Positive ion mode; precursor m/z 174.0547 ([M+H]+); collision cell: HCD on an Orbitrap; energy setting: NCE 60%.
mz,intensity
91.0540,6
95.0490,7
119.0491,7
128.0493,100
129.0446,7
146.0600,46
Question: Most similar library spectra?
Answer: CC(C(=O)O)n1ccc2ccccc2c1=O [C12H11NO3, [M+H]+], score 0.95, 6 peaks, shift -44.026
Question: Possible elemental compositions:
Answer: C10H7NO2 (-1.5 ppm), C5H8ClN5 (+3.5 ppm)
Question: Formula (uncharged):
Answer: C10H7NO2
Question: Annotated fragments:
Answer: 146.0600 C9H8NO+, 128.0493 C9H6N+
Question: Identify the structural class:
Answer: Organoheterocyclic compounds > Quinolines and derivatives > Quinoline carboxylic acids
Question: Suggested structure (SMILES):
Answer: O=C(O)c1ccc2ccccc2n1
Question: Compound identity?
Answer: Quinoline-2-carboxylic acid
